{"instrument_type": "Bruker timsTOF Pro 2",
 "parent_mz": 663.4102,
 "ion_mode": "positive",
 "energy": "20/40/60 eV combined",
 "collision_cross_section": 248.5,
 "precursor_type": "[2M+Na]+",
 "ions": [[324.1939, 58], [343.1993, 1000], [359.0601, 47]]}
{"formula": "C18H28N2O3", "fragments": "343.1993 C18H28N2NaO3+", "smiles": "O1CCC(N(C)C(=O)NC(C)COc2c(C)cccc2C)CC1"}
